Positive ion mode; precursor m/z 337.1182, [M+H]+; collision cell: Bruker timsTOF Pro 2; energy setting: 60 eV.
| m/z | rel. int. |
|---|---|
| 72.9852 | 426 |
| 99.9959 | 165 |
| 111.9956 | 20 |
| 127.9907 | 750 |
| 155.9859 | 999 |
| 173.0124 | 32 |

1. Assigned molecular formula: C14H17ClN6O2
2. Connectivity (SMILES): C1CCC(Oc2ncc(C(=O)NCc3nnn[nH]3)cc2Cl)CC1
